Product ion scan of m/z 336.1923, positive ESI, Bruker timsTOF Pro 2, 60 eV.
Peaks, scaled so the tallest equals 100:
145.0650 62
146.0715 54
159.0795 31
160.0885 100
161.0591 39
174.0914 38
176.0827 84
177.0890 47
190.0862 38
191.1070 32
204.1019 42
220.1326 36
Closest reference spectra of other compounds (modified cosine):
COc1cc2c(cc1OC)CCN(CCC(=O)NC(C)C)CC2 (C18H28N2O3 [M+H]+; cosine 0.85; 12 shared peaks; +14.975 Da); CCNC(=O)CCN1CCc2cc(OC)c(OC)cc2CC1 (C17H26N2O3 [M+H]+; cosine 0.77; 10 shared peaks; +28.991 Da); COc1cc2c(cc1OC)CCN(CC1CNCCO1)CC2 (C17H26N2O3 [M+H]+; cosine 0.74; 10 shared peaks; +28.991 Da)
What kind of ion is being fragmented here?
[M+H]+
Formulas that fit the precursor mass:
C17H25N3O4 (+1.5 ppm), C12H25F4N3O3 (+5.4 ppm), C14H26F5NO2 (-10.0 ppm); 27 CHNOPSFCl formulas within 10 ppm
Assigned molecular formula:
C17H25N3O4
Main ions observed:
220.1326 C13H18NO2+; 204.1019 C12H14NO2+; 191.1070 C12H15O2+; 190.0862 C11H12NO2+; 174.0914 C11H12NO+; 161.0591 C10H9O2+; 159.0795 C11H11O+; 145.0650 C10H9O+
Compound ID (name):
1-[3-(7,8-dimethoxy-2,3,4,5-tetrahydro-1H-3-benzazepin-3-yl)propanoyl]-3-methylurea
Identify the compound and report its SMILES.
CNC(=O)NC(=O)CCN1CCc2cc(OC)c(OC)cc2CC1
